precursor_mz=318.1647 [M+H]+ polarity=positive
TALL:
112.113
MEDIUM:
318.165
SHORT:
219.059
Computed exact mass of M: 317.1562. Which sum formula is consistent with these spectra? C17H23N3OS. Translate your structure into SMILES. CN(Cc1nnc(-c2cc3c(s2)CCCC3)o1)CC1CCC1. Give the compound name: (cyclobutylmethyl)(methyl){[5-(4,5,6,7-tetrahydro-1-benzothiophen-2-yl)-1,3,4-oxadiazol-2-yl]methyl}amine. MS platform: Bruker timsTOF Pro 2. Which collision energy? 20 eV. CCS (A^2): 187.5.
